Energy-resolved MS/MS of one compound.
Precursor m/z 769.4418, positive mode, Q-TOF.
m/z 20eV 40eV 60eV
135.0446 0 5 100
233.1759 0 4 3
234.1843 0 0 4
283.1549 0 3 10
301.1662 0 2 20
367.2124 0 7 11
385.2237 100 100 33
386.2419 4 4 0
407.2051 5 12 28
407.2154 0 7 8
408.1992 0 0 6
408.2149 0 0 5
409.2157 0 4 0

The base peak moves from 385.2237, C21H29N4O3+, at the lowest energy to 135.0446, C8H7O2+, at the highest.
1. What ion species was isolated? [2M+H]+
2. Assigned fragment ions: 385.2237 C21H29N4O3+; 367.2124 C21H27N4O2+; 301.1662 C16H21N4O2+; 283.1549 C16H19N4O+; 135.0446 C8H7O2+
3. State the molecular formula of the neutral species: C21H28N4O3
4. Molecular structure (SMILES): CCCCC(=O)N1CCCC(c2n[nH]cc2NC(=O)c2ccc(OC)cc2)C1
